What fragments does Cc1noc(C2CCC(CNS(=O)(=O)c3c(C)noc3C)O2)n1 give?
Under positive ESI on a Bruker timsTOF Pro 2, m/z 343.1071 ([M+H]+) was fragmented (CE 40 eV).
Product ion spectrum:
160.007 [100] = C5H6NO3S+ | 117.996 [46] = C3H4NO2S+ | 98.061 [18] = C5H8NO+ | 177.034 [16] | 149.072 [11] = C8H9N2O+ | 82.066 [8] = C5H8N+ | 111.056 [8] = C5H7N2O+ | 93.035 [8] | 215.049 [7] = C8H11N2O3S+ | 83.050 [6] = C5H7O+ | 137.072 [4] = C7H9N2O+ | 203.049 [4] = C7H11N2O3S+ | 100.076 [3] = C5H10NO+ | 167.082 [3] = C8H11N2O2+ | 178.017 [3] | 80.051 [3] = C5H6N+ | 125.071 [3] = C6H9N2O+ | 85.041 [3] = C3H5N2O+ | 153.066 [3] = C7H9N2O2+ | 99.068 [3]
